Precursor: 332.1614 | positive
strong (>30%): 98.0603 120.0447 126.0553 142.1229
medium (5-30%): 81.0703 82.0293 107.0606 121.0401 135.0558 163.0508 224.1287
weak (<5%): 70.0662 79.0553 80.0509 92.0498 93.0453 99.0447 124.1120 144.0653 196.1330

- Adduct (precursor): [M+H]+
- Neutral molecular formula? C17H21N3O4
- Neutral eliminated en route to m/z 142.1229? C9H6N2O3
- Calc. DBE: 9
- What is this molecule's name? 3-[3-(furan-2-yl)-1,2,4-oxadiazol-5-yl]-1-(octahydro-2H-1,4-benzoxazin-4-yl)propan-1-one
- What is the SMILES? O=C(CCc1nc(-c2ccco2)no1)N1CCOC2CCCCC21
- Which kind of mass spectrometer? Bruker timsTOF Pro 2
- Energy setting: 40 eV
- CCS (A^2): 178.3
